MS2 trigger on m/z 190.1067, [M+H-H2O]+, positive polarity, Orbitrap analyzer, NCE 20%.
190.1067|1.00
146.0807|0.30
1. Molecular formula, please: C8H17NO5
2. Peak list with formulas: 146.0807 C6H12NO3+
3. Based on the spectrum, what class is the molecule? Organoheterocyclic compounds > Piperidines
4. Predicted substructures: alcohol, tertiary amine, piperidine
5. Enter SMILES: OC1CN(CCO)C(CO)C(O)C1O
6. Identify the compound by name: Miglitol
7. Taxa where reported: Hintonia latiflora
